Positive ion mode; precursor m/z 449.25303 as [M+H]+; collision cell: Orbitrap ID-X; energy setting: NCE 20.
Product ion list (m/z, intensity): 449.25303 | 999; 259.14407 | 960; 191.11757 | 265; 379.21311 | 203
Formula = C26H32N4O3
Fragments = 379.21311 C22H27N4O2+, 259.14407 C15H19N2O2+, 191.11757 C11H15N2O+
Smiles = Cc1cccc(N2CCN(C(=O)C3CC(=O)N(c4cccc(NC(=O)C(C)C)c4)C3)CC2)c1
Name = 2-METHYL-N-(3-{4-[4-(3-METHYLPHENYL)PIPERAZINE-1-CARBONYL]-2-OXOPYRROLIDIN-1-YL}PHENYL)PROPANAMIDE
